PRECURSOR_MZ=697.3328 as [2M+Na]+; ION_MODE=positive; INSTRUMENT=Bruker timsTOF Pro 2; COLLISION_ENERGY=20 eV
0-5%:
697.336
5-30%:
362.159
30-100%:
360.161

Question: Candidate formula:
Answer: C18H27NO3S
Question: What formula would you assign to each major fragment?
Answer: 360.161 C18H27NNaO3S+
